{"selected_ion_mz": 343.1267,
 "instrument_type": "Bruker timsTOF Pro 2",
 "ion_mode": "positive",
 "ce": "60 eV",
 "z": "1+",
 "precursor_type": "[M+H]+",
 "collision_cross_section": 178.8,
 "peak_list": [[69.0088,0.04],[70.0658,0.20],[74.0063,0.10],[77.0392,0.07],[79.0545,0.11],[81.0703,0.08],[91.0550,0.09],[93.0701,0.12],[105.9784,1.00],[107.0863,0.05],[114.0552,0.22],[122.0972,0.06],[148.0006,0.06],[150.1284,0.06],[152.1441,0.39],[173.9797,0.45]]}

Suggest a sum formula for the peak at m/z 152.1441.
C10H18N+
Key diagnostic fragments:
70.0658 = pyrrolinium (proline/pyrrolidine immonium)
Write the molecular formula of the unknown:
C14H22N4O2S2
Canonical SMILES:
O=C(Nc1nc(SC)ns1)N1CCCC1C1CCCCC1O
